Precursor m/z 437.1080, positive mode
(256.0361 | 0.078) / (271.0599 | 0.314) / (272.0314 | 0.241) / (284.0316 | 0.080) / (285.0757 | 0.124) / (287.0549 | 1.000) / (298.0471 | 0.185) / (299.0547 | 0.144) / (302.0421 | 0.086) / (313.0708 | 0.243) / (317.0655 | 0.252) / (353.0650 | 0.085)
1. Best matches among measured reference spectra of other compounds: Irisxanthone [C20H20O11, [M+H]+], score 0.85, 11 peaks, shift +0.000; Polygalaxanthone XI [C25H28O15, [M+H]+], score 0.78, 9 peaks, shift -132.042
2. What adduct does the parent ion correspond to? [M+H]+
3. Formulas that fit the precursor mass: C21H25Cl2F3S (+0.3 ppm), C20H20O11 (+0.4 ppm), C18H16N10S2 (+1.5 ppm), C12H24N2O13S (+1.9 ppm), C19H23F3O4S2 (+4.0 ppm); 154 CHNOPSFCl formulas within 5 ppm
4. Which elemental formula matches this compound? C20H20O11
5. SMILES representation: c12cc(O)c(OC)cc1c(=O)c1c(O)c(C3OC(CO)C(O)C(O)C3O)c(O)cc1o2
6. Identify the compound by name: 7-O-Methylmangiferin
7. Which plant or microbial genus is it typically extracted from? Polygala
8. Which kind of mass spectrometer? Orbitrap ID-X
9. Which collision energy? NCE 60%
